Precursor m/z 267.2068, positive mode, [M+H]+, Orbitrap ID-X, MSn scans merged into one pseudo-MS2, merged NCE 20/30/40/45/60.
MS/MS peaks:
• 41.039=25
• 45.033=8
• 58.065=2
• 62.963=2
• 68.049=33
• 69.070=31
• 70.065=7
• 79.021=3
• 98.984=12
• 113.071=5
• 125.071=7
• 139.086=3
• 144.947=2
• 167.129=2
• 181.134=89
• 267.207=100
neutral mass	266.1994
candidate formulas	C15H26N2O2 (+0.4 ppm), C8H26N8S (-2.2 ppm), C10H27ClN6 (+3.6 ppm), C12H27FN2O3 (-3.9 ppm)
formula	C15H26N2O2
fragments	181.134 C10H17N2O+; 125.071 C6H9N2O+; 113.071 C5H9N2O+; 70.065 C4H8N+; 69.070 C5H9+; 68.049 C4H6N+; 45.033 C2H5O+; 41.039 C3H5+
smiles	CC(C)C1COC(C(C)(C)C2=NC(C(C)C)CO2)=N1
